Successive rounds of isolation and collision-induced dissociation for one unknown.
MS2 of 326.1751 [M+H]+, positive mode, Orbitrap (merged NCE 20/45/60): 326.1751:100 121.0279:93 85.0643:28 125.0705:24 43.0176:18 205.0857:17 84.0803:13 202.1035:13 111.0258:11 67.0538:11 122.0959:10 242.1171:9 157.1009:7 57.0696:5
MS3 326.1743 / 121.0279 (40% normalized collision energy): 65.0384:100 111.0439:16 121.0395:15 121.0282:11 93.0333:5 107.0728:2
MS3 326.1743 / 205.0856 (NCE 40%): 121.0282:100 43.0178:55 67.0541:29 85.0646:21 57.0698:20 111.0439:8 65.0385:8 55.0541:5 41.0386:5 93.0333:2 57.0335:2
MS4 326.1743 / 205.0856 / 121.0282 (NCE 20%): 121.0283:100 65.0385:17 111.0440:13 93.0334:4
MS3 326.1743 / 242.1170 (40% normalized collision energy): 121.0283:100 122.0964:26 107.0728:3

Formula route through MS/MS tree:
C20H24NO3+, minus C13H19NO gives C7H5O2+
C20H24NO3+, minus C8H11N gives C12H13O3+, minus C5H8O gives C7H5O2+
C20H24NO3+, minus C5H8O gives C15H16NO2+
Question: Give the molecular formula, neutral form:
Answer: C20H23NO3
Question: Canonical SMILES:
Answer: Cc1cccc(C)c1NC(=O)c1ccc(OCC2CCCO2)cc1
